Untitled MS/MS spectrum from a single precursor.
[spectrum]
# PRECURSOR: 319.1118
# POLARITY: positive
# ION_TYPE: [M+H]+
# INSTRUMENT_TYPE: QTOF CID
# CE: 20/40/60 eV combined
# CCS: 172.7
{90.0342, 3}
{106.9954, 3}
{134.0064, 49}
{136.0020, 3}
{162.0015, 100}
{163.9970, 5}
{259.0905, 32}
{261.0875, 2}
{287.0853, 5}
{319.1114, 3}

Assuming [M+H]+, subtracting the adduct gives 319.1118 - 1.0073 = 318.1045 Da for the neutral.
Elemental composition C16H18N2O3S (+2.2 ppm, RDBE 9), picked from 66 formulas within 10 ppm.
So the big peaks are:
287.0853 C15H15N2O2S+, loss of methanol (CH4O)
259.0905 C14H15N2OS+, loss of C2H4O2
162.0015 C8H4NOS+, loss of C8H15NO2
134.0064 C7H4NS+, loss of C9H15NO3
Product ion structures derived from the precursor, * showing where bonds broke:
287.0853 *C(=O)C1(NC(=O)c2ccc3ncsc3c2)CCCCC1
259.0905 *C1(NC(=O)c2ccc3ncsc3c2)CCCCC1
162.0015 *C(=O)c1ccc2ncsc2c1
134.0064 *c1ccc2ncsc2c1
These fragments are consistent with methyl 1-(1,3-benzothiazole-6-amido)cyclohexane-1-carboxylate, C16H18N2O3S (COC(=O)C1(NC(=O)c2ccc3ncsc3c2)CCCCC1).
